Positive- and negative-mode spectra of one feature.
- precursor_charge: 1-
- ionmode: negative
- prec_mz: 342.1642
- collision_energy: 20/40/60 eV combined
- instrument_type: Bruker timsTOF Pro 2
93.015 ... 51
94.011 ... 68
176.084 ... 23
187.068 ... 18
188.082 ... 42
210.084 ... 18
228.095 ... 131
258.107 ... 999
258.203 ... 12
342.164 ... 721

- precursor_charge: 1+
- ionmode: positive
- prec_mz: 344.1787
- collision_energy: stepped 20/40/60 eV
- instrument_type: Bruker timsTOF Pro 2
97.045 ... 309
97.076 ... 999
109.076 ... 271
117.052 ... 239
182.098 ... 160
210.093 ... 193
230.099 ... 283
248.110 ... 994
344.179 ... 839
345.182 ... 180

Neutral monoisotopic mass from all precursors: 343.1715 from 342.1642 as [M-H]-, 343.1714 from 344.1787 as [M+H]+.
Q: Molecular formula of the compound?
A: C16H23F2N3O3
Q: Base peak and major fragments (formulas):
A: from the [M+H]+ precursor, 248.110 C11H16F2NO3+, 230.099 C11H14F2NO2+, 109.076 C6H9N2+, 97.076 C5H9N2+, 97.045 C6H6F+
Q: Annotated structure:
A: Cc1c(C2OCCC2NC(=O)C(F)(F)C2(O)CCCC2)cnn1C
Q: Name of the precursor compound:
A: N-[(2R,3S)-2-(1,5-dimethyl-1H-pyrazol-4-yl)oxolan-3-yl]-2,2-difluoro-2-(1-hydroxycyclopentyl)acetamide
